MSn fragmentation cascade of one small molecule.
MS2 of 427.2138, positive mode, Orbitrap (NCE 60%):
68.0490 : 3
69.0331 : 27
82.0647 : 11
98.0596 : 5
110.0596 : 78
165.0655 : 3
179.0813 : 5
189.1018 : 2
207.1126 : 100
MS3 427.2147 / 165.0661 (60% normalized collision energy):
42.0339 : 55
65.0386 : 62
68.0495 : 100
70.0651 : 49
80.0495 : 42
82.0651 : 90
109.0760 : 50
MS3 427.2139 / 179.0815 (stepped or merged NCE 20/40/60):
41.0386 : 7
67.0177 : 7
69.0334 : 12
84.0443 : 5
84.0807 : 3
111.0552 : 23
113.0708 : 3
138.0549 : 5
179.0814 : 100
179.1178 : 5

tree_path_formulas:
C23H28FN4O3+, minus C15H19FN2O gives C8H9N2O2+
C23H28FN4O3+, minus C14H17FN2O gives C9H11N2O2+
Q: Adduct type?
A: [M+H]+
Q: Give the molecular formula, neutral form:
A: C23H27FN4O3
Q: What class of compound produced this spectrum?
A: Organoheterocyclic compounds > Pyridopyrimidines
Q: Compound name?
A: Paliperidone
Q: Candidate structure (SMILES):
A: Cc1nc2n(c(=O)c1CCN1CCC(c3noc4cc(F)ccc34)CC1)CCCC2O
